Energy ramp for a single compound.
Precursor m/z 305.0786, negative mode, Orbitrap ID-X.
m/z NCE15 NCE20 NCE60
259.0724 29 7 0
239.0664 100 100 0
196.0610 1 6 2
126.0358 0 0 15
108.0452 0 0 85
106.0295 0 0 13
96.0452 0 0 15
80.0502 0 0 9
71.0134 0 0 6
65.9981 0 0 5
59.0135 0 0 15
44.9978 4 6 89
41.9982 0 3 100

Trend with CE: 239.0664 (C10H11N2O5-) dominant early, 41.9982 (CNO-) dominant late.
1. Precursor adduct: [M+HCOO]-
2. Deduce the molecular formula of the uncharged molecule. C10H13FN2O5
3. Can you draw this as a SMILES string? CC1(F)C(O)C(CO)OC1n1ccc(=O)[nH]c1=O
